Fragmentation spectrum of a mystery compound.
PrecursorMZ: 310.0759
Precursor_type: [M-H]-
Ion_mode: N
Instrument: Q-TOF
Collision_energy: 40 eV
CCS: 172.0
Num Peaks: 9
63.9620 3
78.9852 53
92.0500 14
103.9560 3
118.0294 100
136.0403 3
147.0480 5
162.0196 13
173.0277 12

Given [M-H]-, one obtains M = 310.0759 + 1.0073 = 311.0832 Da.
Note: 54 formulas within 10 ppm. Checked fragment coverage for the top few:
C12H11F2N5O3 +0.6 ppm, 97%
C13H15FN3O3P -1.1 ppm, 97%
C14H17NO5S +1.4 ppm, 100%
C8H18N5O4PS +4.7 ppm, 94%
C12H14FN5O2S -6.6 ppm, 99%
C12H14FN5O2S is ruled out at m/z 103.9560, a fragment that C14H17NO5S explains as C2O3S-.
Formula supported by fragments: C14H17NO5S, +1.4 ppm, RDBE 7.
Peak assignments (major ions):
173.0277 C7H9O3S-, loss of C7H7NO2
162.0196 C8H4NO3-, loss of C6H12O2S
147.0480 C6H11O2S-, loss of C8H5NO3
136.0403 C7H6NO2-, loss of C7H10O3S
118.0294 C7H4NO-, loss of C7H12O4S
92.0500 C6H6N-, loss of C8H10O5S
78.9852 CH3O2S-, loss of C13H13NO3
63.9620 O2S-, loss of C14H16NO3
Pieces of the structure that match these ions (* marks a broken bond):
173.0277 *C(=O)CS(=O)(=O)C1CCCC1
162.0196 *C(=O)Nc1ccc(C(=O)O)cc1
147.0480 *CS(=O)(=O)C1CCCC1
136.0403 *Nc1ccc(C(=O)O)cc1
Structure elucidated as O=C(CS(=O)(=O)C1CCCC1)Nc1ccc(C(=O)O)cc1; its formula is C14H17NO5S.
